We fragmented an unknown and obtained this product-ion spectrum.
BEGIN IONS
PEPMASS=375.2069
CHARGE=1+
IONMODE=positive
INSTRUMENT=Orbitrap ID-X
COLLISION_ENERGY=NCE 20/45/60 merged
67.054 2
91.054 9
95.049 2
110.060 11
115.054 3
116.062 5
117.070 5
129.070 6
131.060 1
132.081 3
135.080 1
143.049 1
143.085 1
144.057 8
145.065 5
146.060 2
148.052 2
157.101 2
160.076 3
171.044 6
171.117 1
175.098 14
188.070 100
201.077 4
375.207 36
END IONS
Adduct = [M+H]+
Formula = C24H26N2O2
Smiles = O=C1CCCc2cc(C(=O)N3CC(c4ccccc4)C4CCCC43)ccc2N1
